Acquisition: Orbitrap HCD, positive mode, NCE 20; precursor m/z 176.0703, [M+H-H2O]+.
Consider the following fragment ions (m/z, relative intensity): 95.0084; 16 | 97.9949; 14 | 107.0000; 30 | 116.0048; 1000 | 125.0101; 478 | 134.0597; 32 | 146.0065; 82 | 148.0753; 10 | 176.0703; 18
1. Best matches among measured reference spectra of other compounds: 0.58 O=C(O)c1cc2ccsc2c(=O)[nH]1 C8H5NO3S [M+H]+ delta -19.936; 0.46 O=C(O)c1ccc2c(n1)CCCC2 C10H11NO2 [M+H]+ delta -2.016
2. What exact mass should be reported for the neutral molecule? 193.0739
3. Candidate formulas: C8H13F2NS (-0.5 ppm), C10H11NO3 (-1.6 ppm), C5H12ClN5O (+2.9 ppm)
4. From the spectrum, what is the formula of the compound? C10H11NO3
5. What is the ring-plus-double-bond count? 6
